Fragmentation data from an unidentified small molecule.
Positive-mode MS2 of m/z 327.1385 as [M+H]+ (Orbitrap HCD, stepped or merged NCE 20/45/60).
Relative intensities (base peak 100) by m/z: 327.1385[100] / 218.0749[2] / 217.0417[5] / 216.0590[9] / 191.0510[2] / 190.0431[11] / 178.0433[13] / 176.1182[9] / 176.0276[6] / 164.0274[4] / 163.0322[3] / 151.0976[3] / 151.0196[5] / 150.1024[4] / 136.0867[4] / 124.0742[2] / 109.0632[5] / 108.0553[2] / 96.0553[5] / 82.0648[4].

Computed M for [M+H]+: 327.1385 - 1.0073 = 326.1312
Tolerance 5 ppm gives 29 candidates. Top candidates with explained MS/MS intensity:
C16H18N6S -0.4 ppm, 100%
C10H17F3N6O3 -0.6 ppm, 85%
C15H20ClFN4O +0.8 ppm, 92%
C11H21F2N4O3P -2.2 ppm, 85%
C13H19FN6OS -3.9 ppm, 100%
Fragment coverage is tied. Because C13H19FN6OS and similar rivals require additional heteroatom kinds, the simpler C16H18N6S is chosen (-0.4 ppm; RDBE 11).
Can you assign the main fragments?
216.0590 C11H10N3S+, loss of C5H9N3
190.0431 C9H8N3S+, loss of C7H11N3
178.0433 C8H8N3S+, loss of C8H11N3
176.1182 C10H14N3+, loss of C6H5N3S
176.0276 C8H6N3S+, loss of C8H13N3
151.0196 C6H5N3S+, loss of C10H14N3
109.0632 C5H7N3+, loss of C11H12N3S
Taken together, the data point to c1nc(N2CCC(c3nncn3C3CC3)CC2)c2ccsc2n1 (C16H18N6S).
